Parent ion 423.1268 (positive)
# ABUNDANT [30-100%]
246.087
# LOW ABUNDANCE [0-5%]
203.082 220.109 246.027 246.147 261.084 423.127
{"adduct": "[M+H]+", "formula": "C19H17F3N4O4", "precursor_ion": "C19H18F3N4O4+", "groups": "urea; benzene ring; furan; trifluoromethyl", "smiles": "FC(F)(F)Oc1ccc(NC(=O)NCCCn2nc(-c3ccco3)ccc2=O)cc1", "instrument": "Orbitrap ID-X", "collision_energy": "15% (normalized)"}
